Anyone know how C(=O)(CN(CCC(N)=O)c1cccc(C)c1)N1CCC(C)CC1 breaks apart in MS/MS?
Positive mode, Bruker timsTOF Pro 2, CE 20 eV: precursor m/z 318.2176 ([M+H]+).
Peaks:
120.081	69
134.097	110
174.092	56
191.119	616
247.181	415
259.181	999
301.192	75
318.218	448
CCS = 180.4
